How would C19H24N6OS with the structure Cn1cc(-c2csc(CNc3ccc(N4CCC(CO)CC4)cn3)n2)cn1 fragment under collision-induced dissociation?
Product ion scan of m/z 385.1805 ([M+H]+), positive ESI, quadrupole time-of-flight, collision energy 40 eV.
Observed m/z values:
- >30%: 207.1374
- 5-30%: 122.0719 [C6H8N3+], 206.1295 [C11H16N3O+], 220.1449 [C12H18N3O+]
- <5%: 138.0252, 166.0435 [C7H8N3S+], 178.0435 [C8H8N3S+], 190.1348 [C11H16N3+]
Ion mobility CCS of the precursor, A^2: 198.2
